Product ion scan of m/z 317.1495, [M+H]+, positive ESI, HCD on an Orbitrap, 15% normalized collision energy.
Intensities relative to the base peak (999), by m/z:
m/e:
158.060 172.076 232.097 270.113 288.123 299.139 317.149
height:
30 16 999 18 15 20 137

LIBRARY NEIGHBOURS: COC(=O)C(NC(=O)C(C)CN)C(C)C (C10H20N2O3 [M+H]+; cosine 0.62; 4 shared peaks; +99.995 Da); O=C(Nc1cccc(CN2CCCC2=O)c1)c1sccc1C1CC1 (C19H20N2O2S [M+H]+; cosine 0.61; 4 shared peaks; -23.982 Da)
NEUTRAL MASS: 316.1423
CANDIDATE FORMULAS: C17H20N2O4 (-0.3 ppm), C10H20N8O2S (-2.4 ppm), C14H21FN2O5 (-3.9 ppm), C13H27F2O2PS (-4.8 ppm); 21 CHNOPSFCl formulas within 5 ppm
FORMULA: C17H20N2O4
FRAGMENTS: 232.097 C13H14NO3+
SMILES: c1ccc2c(OCC(=O)OC)ccc(NC(=O)C(C)CN)c2c1
NAME: methyl 2-{[4-(3-amino-2-methylpropanamido)naphthalen-1-yl]oxy}acetate
